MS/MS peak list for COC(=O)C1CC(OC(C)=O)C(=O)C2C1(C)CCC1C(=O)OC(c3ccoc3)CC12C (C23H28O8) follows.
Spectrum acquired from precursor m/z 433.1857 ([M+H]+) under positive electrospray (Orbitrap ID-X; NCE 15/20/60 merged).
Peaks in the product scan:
High: [373.164]
Mid: [81.033, 107.085, 145.100, 287.055, 295.134, 297.149, 313.143, 341.137, 355.154]
